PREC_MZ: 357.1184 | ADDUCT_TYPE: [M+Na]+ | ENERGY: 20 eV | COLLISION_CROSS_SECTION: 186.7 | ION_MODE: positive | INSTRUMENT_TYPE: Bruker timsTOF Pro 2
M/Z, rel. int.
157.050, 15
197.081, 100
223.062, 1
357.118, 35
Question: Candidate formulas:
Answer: C16H14N8O (+0.4 ppm), C17H28Cl2S (+0.9 ppm), C10H19ClN8O3 (+6.9 ppm); 62 CHNOPSFCl formulas within 10 ppm
Question: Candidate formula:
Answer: C16H14N8O
Question: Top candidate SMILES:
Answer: O=C(NCc1nncn1-c1ccccc1)Nc1nc2ccccn2n1
